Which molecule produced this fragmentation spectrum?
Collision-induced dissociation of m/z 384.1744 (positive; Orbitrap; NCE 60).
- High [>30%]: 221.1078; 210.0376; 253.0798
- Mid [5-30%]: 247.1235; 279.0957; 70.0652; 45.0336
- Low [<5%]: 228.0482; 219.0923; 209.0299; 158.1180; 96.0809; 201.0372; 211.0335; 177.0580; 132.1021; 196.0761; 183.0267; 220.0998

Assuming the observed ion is [M+H]+, M is 384.1744 - 1.0073 = 383.1671 Da.
Candidates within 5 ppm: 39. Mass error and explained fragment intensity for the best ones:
C12H27FN7O2PS +0.7 ppm, 97%
C21H25N3O2S +1.0 ppm, 99%
C11H23F2N9O2S +2.0 ppm, 96%
C21H25N3O2S (+1.0 ppm, RDBE 11) gives the best fit to the product ions.
Given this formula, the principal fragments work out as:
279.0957 C17H15N2S+, loss of C4H11NO2
253.0798 C15H13N2S+, loss of C6H13NO2
247.1235 C17H15N2+, loss of C4H11NO2S
221.1078 C15H13N2+, loss of C6H13NO2S
210.0376 C13H8NS+, loss of C8H18N2O2
Answer: quetiapine; C21H25N3O2S; OCCOCCN1CCN(C2=Nc3ccccc3Sc3ccccc32)CC1
What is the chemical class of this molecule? Organoheterocyclic compounds > Benzothiazepines > Dibenzothiazepines
